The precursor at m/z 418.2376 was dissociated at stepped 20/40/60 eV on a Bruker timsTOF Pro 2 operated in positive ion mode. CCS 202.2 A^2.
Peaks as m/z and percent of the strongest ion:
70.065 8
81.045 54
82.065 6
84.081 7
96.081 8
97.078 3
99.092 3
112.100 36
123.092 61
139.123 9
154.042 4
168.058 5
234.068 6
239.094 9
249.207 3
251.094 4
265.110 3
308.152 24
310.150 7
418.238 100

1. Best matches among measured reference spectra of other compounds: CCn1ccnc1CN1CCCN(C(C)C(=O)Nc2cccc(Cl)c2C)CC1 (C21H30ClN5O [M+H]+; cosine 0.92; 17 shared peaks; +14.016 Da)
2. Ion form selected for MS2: [M+H]+
3. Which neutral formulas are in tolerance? C22H32ClN5O (+1.9 ppm), C21H32N5O2P (+2.3 ppm), C14H36ClN7O3S (+3.4 ppm); 75 CHNOPSFCl formulas within 10 ppm
4. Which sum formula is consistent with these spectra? C22H32ClN5O
5. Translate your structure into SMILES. Clc1ccc(C)c(NC(=O)C(C)N2CCCN(Cc3nccn3C(C)C)CC2)c1
